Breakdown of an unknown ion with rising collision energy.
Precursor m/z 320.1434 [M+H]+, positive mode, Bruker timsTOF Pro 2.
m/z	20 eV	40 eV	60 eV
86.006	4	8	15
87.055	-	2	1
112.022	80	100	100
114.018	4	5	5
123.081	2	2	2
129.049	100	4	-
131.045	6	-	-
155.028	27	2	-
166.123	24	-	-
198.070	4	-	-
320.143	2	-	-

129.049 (C5H9N2S+) dominates at low energy and 112.022 (C5H6NS+) at high energy.
Formula	C16H21N3O2S
Name	1-[2-(3,5-dimethylphenoxy)ethyl]-3-[1-(1,3-thiazol-2-yl)ethyl]urea
Smiles	Cc1cc(C)cc(OCCNC(=O)NC(C)c2nccs2)c1
